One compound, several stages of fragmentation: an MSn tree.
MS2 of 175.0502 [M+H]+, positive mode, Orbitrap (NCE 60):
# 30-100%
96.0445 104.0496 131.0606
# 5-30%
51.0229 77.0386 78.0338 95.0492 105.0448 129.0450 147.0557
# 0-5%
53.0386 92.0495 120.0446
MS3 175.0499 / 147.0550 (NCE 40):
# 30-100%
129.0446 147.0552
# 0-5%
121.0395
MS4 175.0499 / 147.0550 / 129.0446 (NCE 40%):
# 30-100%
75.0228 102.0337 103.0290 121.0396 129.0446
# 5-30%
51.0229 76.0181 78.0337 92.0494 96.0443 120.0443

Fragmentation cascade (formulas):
C9H7N2O2+, minus CO gives C8H7N2O+, minus H2O gives C8H5N2+
Formula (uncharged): C9H6N2O2. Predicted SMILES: c1cncc2nc(C(=O)O)ccc12. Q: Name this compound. 1,7-NAPHTHYRIDINE-2-CARBOXYLIC ACID.
